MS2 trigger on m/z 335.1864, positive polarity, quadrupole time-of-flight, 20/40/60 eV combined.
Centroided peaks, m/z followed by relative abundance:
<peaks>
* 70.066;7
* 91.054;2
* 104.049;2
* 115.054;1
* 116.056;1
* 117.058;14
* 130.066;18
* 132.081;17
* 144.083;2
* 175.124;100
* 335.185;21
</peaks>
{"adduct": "[M+H]+", "neutral_mass": "334.1794", "precursor_ion": "C20H23N4O+", "fragments": "175.124 C11H15N2+, 132.081 C9H10N+, 130.066 C9H8N+, 117.058 C8H7N+, 70.066 C4H8N+", "formula": "C20H22N4O", "rdbe": "12", "groups": "tertiary amine, benzene ring, pyridine, piperidine, pyrimidine", "smiles": "Cn1c(CN2CCC(c3ccncc3)CC2)nc2ccccc2c1=O", "name": "3-methyl-2-{[4-(pyridin-4-yl)piperidin-1-yl]methyl}-3,4-dihydroquinazolin-4-one"}
